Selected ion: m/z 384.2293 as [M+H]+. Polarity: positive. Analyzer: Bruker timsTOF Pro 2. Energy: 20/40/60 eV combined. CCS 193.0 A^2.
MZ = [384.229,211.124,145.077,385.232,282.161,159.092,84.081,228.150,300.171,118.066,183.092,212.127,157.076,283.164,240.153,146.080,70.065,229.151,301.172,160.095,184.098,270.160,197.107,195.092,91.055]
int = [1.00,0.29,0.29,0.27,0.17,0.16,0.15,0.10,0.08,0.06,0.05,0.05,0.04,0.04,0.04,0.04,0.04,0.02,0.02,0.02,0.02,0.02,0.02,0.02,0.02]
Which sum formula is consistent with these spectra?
C22H29N3O3
Connectivity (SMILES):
C(COC1CCOCC1)C(=O)N1CCCCC1c1nc(-c2ccccc2)c[nH]1
